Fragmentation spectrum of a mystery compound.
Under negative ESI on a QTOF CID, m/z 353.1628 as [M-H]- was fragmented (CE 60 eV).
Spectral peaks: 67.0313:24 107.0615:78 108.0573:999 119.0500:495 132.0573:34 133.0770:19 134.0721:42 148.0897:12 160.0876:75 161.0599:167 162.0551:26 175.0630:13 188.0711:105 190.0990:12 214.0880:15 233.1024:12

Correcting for [M-H]-, the parent compound comes out at 353.1628 + 1.0073 = 354.1701 Da.
formula_candidates=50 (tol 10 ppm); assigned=C19H22N4O3; error=+2.5 ppm; rdbe=11
My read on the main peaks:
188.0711 C11H10NO2-, loss of C8H11N3O
161.0599 C10H9O2-, loss of C9H12N4O
160.0876 C9H10N3-, loss of C10H11NO3
134.0721 C7H8N3-, loss of C12H13NO3
132.0573 C7H6N3-, loss of C12H15NO3
119.0500 C8H7O-, loss of C11H14N4O2
108.0573 C5H6N3-, loss of C14H15NO3
107.0615 C6H7N2-, loss of C13H14N2O3
Annotation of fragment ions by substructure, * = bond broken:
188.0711 *CC(*)NC(=O)c1ccc2c(c1)COC2
134.0721 *CC(*)Nc1ccnc(C)n1
132.0573 *CC(*)Nc1ccnc(C)n1
119.0500 *c1ccc2c(c1)COC2
Conclusion: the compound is c12ccc(C(=O)NC3CCOCC3Nc3ccnc(C)n3)cc1COC2, formula C19H22N4O3.
